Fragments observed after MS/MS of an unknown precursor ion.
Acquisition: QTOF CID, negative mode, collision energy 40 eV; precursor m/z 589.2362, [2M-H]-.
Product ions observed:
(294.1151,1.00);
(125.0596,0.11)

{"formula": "C15H18FNO4", "smiles": "C1CC(NC(=O)c2cc(F)ccc2OC)CCC1C(=O)O"}
